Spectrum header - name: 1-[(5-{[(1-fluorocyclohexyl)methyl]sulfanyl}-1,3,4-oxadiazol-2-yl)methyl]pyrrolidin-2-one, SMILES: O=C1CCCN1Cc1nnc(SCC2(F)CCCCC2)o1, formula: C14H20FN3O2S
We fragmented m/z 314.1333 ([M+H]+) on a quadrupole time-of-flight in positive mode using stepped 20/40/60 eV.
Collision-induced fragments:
| m/z | rel. int. | ion |
|---|---|---|
| 67.055 | 56 | C5H7+ |
| 68.051 | 23 | C4H6N+ |
| 69.034 | 67 | C4H5O+ |
| 70.066 | 125 | C4H8N+ |
| 93.070 | 48 | C7H9+ |
| 95.086 | 536 | C7H11+ |
| 98.061 | 999 | C5H8NO+ |
| 123.056 | 444 | C6H7N2O+ |
| 126.056 | 743 |  |
| 200.049 | 968 | C7H10N3O2S+ |
| 294.128 | 315 | C14H20N3O2S+ |
| 314.134 | 24 | C14H21FN3O2S+ |
Ion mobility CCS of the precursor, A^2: 173.7
